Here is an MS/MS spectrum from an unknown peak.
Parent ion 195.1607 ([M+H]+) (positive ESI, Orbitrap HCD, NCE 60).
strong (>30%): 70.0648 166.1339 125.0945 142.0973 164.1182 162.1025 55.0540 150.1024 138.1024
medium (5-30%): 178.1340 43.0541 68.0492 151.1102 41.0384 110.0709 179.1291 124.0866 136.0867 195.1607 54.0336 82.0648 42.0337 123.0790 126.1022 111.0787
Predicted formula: C10H18N4
Candidate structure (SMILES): CC(C)c1nnc2n1CC(CN)CC2
